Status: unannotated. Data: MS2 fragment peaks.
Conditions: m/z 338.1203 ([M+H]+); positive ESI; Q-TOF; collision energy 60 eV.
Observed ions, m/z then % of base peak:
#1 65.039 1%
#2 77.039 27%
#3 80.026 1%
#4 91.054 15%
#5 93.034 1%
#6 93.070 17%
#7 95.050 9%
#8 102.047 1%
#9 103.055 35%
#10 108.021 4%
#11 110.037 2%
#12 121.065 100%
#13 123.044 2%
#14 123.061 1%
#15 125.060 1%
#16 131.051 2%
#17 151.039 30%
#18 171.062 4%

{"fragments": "151.039 C8H7O3+; 121.065 C8H9O+; 103.055 C8H7+", "diagnostic_ions": "91.054 = benzyl/tropylium; 77.039 = phenyl", "formula": "C17H17F2NO4", "groups": "amide; phenol; methoxy; benzene ring", "smiles": "COc1ccc(C(=O)NC(C)c2ccc(OC(F)F)cc2)c(O)c1", "name": "N-{1-[4-(difluoromethoxy)phenyl]ethyl}-2-hydroxy-4-methoxybenzamide"}
